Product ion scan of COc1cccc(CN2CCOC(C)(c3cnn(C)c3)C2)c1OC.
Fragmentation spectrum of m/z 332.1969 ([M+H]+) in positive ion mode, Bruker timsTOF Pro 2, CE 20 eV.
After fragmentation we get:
productMz <- c(332.198, 151.076, 250.144, 136.053)
h <- c(100, 99, 30, 19)
label <- c("C18H26N3O3+", "C9H11O2+", "C14H20NO3+", NA)
